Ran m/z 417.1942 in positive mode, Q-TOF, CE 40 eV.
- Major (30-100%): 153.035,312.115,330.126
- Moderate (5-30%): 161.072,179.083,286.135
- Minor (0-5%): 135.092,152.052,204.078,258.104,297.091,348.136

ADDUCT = [M+H]+
NEUTRAL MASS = 416.1860
PRECURSOR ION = C21H26FN4O4+
FRAGMENTS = 330.126 C17H17FN3O3+, 312.115 C17H15FN3O2+, 286.135 C16H17FN3O+, 153.035 C8H6FO2+
NEUTRAL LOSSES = C4H9NO (morpholine) to 330.126
FORMULA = C21H25FN4O4
RDBE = 11
GROUPS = amide, methoxy, benzene ring, morpholine, pyrazole, aryl fluoride
SMILES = COc1cccc(F)c1C(=O)NCC1CCn2ncc(C(=O)N3CCOCC3)c2C1
